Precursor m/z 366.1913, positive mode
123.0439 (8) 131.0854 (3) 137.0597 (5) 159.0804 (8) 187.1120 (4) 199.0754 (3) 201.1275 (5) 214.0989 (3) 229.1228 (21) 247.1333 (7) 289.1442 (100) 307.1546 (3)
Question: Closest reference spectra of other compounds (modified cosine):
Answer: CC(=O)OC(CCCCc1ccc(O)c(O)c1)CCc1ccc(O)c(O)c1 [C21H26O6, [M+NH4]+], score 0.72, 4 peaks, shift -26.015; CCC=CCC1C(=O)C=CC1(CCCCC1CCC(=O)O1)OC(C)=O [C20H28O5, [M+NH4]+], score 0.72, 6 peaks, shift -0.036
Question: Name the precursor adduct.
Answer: [M+NH4]+
Question: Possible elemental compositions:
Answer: C11H26ClFN4O5 (-0.3 ppm), C19H24O6 (+0.5 ppm), C12H21FN6O5 (+5.0 ppm); 34 CHNOPSFCl formulas within 5 ppm
Question: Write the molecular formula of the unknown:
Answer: C19H24O6
Question: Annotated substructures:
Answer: ester, ketone, furan
Question: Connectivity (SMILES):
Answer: CC(=O)OC1CCC(C)C2(C)C(OC(C)=O)c3c(C)coc3C(=O)C12
Question: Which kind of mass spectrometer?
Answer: Orbitrap ID-X
Question: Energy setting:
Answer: merged NCE 20/60
